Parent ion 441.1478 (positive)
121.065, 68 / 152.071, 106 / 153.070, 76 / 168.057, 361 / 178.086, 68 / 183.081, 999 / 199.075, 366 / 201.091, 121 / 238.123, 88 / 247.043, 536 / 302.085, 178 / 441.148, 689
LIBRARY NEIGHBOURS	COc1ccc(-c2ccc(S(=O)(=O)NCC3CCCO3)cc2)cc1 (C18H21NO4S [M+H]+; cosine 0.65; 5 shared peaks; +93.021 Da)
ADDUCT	[M+H]+
NEUTRAL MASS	440.1406
CANDIDATE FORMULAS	C23H24N2O5S (-0.2 ppm), C18H27F3N2O3S2 (-2.3 ppm), C13H30FN2O9PS (+2.6 ppm), C15H28F4N2O4S2 (-4.9 ppm); 132 CHNOPSFCl formulas within 5 ppm
FORMULA	C23H24N2O5S
SMILES	COc1ccc(-c2ccc(S(=O)(=O)N3CC(Oc4cc(C)n(C)c(=O)c4)C3)cc2)cc1
INSTRUMENT	Orbitrap ID-X
COLLISION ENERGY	NCE 20/30/60 merged
